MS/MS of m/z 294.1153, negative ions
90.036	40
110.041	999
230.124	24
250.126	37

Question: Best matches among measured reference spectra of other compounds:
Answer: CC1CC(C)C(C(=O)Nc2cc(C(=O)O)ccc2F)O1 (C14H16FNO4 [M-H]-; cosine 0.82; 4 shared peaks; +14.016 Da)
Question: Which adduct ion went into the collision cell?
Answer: [M-H]-
Question: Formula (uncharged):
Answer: C15H18FNO4
Question: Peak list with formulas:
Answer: 250.126 C14H17FNO2-; 110.041 C6H5FN-
Question: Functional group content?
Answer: carboxylic acid, amide, alcohol, benzene ring, aryl fluoride
Question: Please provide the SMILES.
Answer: O=C(O)c1cc(NC(=O)C(O)C2CCCCC2)ccc1F
Question: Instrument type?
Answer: Bruker timsTOF Pro 2
Question: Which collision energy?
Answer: 40 eV
Question: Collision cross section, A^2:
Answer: 176.5
